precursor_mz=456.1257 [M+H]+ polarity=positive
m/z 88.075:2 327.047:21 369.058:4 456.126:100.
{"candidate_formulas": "C22H22ClN5O2S (+0.3 ppm), C20H24ClFN3O4P (+1.6 ppm), C11H25Cl2F2N9O2S (-2.8 ppm); 144 CHNOPSFCl formulas within 5 ppm", "formula": "C22H22ClN5O2S", "fragments": "369.058 C18H14ClN4OS+; 327.047 C16H12ClN4S+", "smiles": "Cc1nnc2n1-c1sc(CCC(=O)N3CCOCC3)cc1C(c1ccccc1Cl)=NC2", "name": "Apafant", "instrument": "Orbitrap ID-X", "collision_energy": "20% (normalized)"}
